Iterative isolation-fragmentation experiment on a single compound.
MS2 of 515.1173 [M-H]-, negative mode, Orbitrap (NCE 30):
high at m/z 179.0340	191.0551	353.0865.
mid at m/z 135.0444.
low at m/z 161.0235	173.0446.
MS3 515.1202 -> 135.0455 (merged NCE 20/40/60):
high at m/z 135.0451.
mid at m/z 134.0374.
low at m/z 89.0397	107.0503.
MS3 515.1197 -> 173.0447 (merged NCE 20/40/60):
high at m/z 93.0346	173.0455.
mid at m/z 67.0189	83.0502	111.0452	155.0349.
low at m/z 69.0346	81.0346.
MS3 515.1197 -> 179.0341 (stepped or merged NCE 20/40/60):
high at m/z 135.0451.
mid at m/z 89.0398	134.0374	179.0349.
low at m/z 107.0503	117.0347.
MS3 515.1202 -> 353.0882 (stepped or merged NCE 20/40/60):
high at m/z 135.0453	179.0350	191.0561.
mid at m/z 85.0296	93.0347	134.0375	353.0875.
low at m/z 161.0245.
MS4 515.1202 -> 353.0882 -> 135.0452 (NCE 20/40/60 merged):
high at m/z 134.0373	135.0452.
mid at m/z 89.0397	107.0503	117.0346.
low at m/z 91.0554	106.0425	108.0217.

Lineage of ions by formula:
C25H23O12- -(C17H16O10)-> C8H7O2-
C25H23O12- -(C18H14O7)-> C7H9O5-
C25H23O12- -(C16H16O8)-> C9H7O4-
C25H23O12- -(C9H6O3)-> C16H17O9- -(C8H10O7)-> C8H7O2-
Question: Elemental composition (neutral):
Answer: C25H24O12
Question: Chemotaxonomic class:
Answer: Organooxygen compounds / Alcohols and polyols
Question: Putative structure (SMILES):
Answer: O=C(C=Cc1ccc(O)c(O)c1)OC1CC(O)(C(=O)O)CC(OC(=O)C=Cc2ccc(O)c(O)c2)C1O
Question: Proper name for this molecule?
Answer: Dicaffeoylquinic acid
